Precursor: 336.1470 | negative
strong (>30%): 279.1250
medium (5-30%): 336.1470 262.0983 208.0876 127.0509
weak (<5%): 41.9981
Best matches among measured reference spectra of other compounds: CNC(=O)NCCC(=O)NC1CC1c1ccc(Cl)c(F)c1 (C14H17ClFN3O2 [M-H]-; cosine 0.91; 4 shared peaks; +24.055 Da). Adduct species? [M-H]-. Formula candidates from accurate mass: C10H21ClFN9O (+0.3 ppm), C18H19N5O2 (+1.2 ppm), C15H20FN5O3 (-2.2 ppm), C13H20ClN9 (+3.7 ppm); 19 CHNOPSFCl formulas within 5 ppm. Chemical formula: C18H19N5O2. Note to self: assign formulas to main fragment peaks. 279.1250 C16H15N4O-; 262.0983 C16H12N3O-; 208.0876 C13H10N3-; 127.0509 C5H7N2O2-. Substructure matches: amide, urea, benzene ring, pyrazole. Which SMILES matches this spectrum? CNC(=O)NCCC(=O)Nc1ccc(-n2ncc3ccccc32)cc1. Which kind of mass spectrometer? Orbitrap ID-X. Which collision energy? 15% (normalized).
